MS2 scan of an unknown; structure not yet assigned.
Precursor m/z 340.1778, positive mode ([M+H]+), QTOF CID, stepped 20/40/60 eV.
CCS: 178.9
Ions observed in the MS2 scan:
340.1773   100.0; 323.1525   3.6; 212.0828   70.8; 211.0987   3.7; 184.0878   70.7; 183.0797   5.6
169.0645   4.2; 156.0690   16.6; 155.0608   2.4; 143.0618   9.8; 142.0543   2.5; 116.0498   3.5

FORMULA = C18H21N5O2
SMILES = Cc1ccc(Nc2cccc(C(=O)NC3CCC(=O)NC3C)c2)nn1
NAME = N-(2-methyl-6-oxopiperidin-3-yl)-3-[(6-methylpyridazin-3-yl)amino]benzamide
